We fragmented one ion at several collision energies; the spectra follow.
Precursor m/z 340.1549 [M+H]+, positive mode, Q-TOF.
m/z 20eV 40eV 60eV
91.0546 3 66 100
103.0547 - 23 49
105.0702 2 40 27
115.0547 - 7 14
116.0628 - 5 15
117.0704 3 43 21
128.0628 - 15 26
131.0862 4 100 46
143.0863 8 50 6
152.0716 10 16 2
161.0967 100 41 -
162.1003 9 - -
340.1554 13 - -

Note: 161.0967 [C11H13O+] is the top peak at low CE, replaced by 91.0546 [C7H7+] once the energy is high.
FRAGMENTS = 161.0967 C11H13O+, 152.0716 C8H10NO2+, 143.0863 C11H11+, 131.0862 C10H11+, 128.0628 C10H8+, 117.0704 C9H9+, 116.0628 C9H8+, 115.0547 C9H7+
FORMULA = C20H21NO4
SMILES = C1COCCC1(C(=O)Nc1cccc2c1OCCO2)c1ccccc1
